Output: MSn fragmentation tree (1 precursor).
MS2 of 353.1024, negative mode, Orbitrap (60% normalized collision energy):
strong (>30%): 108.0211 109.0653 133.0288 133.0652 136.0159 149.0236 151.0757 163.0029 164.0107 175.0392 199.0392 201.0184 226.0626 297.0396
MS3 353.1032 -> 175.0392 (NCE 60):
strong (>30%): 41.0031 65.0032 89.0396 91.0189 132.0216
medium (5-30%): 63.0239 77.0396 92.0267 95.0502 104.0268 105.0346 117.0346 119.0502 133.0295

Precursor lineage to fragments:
C20H17O6- -(C10H10O3)-> C10H7O3-
{"adduct": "[M-H]-", "formula": "C20H18O6", "smiles": "CC(C)=CCc1c(O)cc(O)c2c(=O)c(-c3ccc(O)cc3O)coc12", "name": "2,3-Dehydrokievitone", "reported_from": "Phaseolus vulgaris, Lupinus luteus and 3 more"}
